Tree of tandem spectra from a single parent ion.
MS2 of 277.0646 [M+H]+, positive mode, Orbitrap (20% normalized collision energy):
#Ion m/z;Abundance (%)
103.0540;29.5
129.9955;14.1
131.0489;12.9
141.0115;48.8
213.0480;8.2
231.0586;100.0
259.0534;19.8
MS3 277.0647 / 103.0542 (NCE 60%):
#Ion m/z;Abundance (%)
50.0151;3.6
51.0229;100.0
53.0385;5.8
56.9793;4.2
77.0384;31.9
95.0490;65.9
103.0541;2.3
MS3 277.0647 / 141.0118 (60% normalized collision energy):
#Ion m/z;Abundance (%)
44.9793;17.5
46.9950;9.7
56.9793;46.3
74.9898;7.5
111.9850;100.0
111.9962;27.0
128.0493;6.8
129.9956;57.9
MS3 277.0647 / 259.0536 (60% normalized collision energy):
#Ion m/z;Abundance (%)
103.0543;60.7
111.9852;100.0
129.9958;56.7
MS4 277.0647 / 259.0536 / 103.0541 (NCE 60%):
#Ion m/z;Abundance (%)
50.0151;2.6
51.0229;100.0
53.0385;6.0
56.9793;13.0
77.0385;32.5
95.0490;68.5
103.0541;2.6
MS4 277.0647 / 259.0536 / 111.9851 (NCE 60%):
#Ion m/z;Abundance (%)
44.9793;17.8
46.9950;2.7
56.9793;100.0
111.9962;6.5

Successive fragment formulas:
C13H13N2O3S+, minus C5H6N2O3S gives C8H7+
C13H13N2O3S+, minus C8H8O2 gives C5H5N2OS+
C13H13N2O3S+, minus H2O gives C13H11N2O2S+, minus C5H4N2O2S gives C8H7+
C13H13N2O3S+, minus H2O gives C13H11N2O2S+, minus C9H9NO gives C4H2NOS+
Formula: C13H12N2O3S
Smiles: O=C(NCC(C(=O)O)c1ccccc1)c1cscn1
Name: 2-phenyl-3-[(1,3-thiazol-4-yl)formamido]propanoic acid
